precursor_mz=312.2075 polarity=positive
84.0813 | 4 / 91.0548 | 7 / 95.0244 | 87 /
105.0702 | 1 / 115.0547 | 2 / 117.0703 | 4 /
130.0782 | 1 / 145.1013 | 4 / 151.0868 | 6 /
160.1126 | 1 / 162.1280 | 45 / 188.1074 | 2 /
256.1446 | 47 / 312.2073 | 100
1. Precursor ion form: [M+H]+
2. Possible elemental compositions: C19H25N3O (+1.5 ppm), C17H30NO2P (-3.8 ppm), C14H25F4N3 (+5.7 ppm), C12H22FN9 (+6.4 ppm); 16 CHNOPSFCl formulas within 10 ppm
3. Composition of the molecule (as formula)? C19H25N3O
4. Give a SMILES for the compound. CC(C)(C)n1cc(C(=O)N2CCC(c3ccccc3)CC2)cn1
5. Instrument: Bruker timsTOF Pro 2
6. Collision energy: stepped 20/40/60 eV
7. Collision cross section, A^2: 185.6
